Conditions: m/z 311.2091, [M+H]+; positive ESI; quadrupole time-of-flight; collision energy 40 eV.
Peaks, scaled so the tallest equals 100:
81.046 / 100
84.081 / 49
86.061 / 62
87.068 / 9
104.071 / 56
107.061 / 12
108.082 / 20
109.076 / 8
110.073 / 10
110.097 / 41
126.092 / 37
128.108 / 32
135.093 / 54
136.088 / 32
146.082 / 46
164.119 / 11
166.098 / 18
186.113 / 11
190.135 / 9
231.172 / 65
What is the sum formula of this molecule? C15H26N4O3. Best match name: 2-({6,6-dimethyl-4-[(1H-pyrazol-3-yl)methyl]morpholin-2-yl}methoxy)-N,N-dimethylacetamide. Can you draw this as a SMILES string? O(CC(=O)N(C)C)CC1CN(Cc2cc[nH]n2)CC(C)(C)O1.
